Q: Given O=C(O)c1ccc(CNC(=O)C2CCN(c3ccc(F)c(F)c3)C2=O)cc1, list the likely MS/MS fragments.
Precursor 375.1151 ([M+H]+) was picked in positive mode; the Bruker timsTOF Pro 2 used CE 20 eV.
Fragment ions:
135.044	100	C8H7O2+
357.105	42	C19H15F2N2O3+
375.117	19	C19H17F2N2O4+
340.078	5	C19H12F2NO3+
107.050	3	C7H7O+
